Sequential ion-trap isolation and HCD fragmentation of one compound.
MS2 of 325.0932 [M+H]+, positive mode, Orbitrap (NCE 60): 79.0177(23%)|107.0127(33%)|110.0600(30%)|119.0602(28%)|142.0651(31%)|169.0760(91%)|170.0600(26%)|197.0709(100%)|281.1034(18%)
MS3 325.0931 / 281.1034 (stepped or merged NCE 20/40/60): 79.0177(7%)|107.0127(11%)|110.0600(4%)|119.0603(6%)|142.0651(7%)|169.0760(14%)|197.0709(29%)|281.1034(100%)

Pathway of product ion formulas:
C16H13N4O4+, minus CO2 gives C15H13N4O2+
Candidate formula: C16H12N4O4
Which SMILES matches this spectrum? O=C(O)c1nnn(-c2ccc3c(c2)OCCO3)c1-c1ccccn1
Proposed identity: 1-(2,3-DIHYDRO-1,4-BENZODIOXIN-6-YL)-5-(PYRIDIN-2-YL)-1H-1,2,3-TRIAZOLE-4-CARBOXYLIC ACID
